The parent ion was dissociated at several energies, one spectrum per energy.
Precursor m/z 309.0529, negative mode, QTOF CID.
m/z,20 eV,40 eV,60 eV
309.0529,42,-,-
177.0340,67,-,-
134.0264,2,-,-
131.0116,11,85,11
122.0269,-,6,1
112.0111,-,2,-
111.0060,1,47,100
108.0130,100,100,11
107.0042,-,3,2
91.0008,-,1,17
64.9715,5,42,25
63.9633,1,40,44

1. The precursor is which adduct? [M-H]-
2. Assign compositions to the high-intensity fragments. 177.0340 C5H9N2O3S-, 131.0116 C6H2F3-, 108.0130 C2H6NO2S-, 64.9715 HO2S-, 63.9633 O2S-
3. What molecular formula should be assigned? C11H13F3N2O3S
4. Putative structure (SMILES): CCNS(=O)(=O)CCNC(=O)c1ccc(F)c(F)c1F
